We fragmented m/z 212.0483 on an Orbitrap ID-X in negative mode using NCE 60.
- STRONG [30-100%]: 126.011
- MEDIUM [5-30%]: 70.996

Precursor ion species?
[M-H]-
Exact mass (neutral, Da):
213.0557
Which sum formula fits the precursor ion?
C10H11ClNO2-
Annotate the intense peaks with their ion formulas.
126.011 C6H5ClN-
Assign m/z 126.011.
C6H5ClN-
The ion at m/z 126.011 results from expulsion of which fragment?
C4H6O2
Candidate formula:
C10H12ClNO2
Calculate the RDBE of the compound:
5
Which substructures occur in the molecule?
carboxylic acid; aniline nitrogen; benzene ring; aryl chloride
Structure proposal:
CC(C)(Nc1ccc(Cl)cc1)C(=O)O
